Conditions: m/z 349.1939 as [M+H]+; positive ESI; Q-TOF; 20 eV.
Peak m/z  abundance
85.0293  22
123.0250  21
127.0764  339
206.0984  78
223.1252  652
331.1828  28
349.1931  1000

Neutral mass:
348.1849
Fragmentation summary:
223.1252 C12H16FN2O+, 206.0984 C12H13FNO+, 127.0764 C7H11O2+
Proposed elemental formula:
C19H25FN2O3
2D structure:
O=C(CCC1CCCO1)NC1CCN(C(=O)c2ccccc2F)CC1
Compound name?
N-[1-(2-fluorobenzoyl)piperidin-4-yl]-3-(oxolan-2-yl)propanamide
